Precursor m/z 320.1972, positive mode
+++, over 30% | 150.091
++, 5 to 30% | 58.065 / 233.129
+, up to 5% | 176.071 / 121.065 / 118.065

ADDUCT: [M+H]+
FORMULA: C17H25N3O3
RDBE: 7
SMILES: COc1ccccc1C(CNC(=O)NC1CC1)N1CCOCC1
INSTRUMENT: Orbitrap ID-X
COLLISION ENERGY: NCE 30%
